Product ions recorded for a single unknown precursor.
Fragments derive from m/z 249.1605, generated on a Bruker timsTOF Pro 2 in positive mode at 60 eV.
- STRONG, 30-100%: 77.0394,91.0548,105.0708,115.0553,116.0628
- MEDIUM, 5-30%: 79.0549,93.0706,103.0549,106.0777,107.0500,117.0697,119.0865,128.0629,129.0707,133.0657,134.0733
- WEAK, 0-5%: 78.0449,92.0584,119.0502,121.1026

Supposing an [M+H]+ ion, M works out to 249.1605 - 1.0073 = 248.1532 Da.
How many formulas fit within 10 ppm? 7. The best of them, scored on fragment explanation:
C7H20N8S +0.2 ppm, 7%
C14H20N2O2 +3.0 ppm, 95%
C7H17FN8O +9.2 ppm, 60%
Most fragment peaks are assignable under C14H20N2O2, so it is kept (+3.0 ppm, RDBE 6).
So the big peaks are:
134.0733 C9H10O+, loss of C5H11N2O
133.0657 C9H9O+, loss of C5H12N2O
116.0628 C9H8+, loss of C5H13N2O2
115.0553 C9H7+, loss of C5H14N2O2
105.0708 C8H9+, loss of C6H12N2O2
103.0549 C8H7+, loss of C6H14N2O2
91.0548 C7H7+, loss of C7H14N2O2; benzyl/tropylium
79.0549 C6H7+, loss of C8H14N2O2
77.0394 C6H5+, loss of C8H16N2O2; phenyl
Interpreted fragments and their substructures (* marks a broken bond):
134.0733 *Cc1cc(C)c(O)c(C)c1
133.0657 *Cc1cc(C)c(O)c(C)c1
116.0628 *Cc1cc(C)c(*)c(C)c1
115.0553 *Cc1cc(C)c(*)c(C)c1
Top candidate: 1-[2-(4-hydroxy-3,5-dimethylphenyl)ethyl]-3-(prop-2-en-1-yl)urea, C14H20N2O2, SMILES c1(C)cc(CCNC(=O)NCC=C)cc(C)c1O
